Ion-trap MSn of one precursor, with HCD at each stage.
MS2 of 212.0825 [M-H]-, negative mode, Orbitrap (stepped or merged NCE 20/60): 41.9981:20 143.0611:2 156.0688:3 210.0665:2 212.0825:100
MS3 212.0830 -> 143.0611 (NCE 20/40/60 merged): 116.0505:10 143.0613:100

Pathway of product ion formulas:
C12H10N3O- -(C3H3NO)-> C9H7N2-
Anyone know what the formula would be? C12H11N3O. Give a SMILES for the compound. O=C1NCCc2[nH]c(-c3ccncc3)cc21.
